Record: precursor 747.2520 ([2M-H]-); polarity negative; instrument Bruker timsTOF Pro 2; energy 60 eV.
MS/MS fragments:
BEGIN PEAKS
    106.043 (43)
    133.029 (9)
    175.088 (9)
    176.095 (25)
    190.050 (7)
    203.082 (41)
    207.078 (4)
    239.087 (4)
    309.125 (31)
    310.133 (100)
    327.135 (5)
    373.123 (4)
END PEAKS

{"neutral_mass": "374.1300", "formula": "C19H22N2O4S", "fragments": "373.123 C19H21N2O4S-, 309.125 C18H17N2O3-, 207.078 C10H11N2O3-, 175.088 C10H11N2O-, 133.029 C8H5O2-", "groups": "amide, phenol, benzene ring", "smiles": "CS(=O)Cc1ccc(CNC(=O)CNC(=O)Cc2ccc(O)cc2)cc1"}
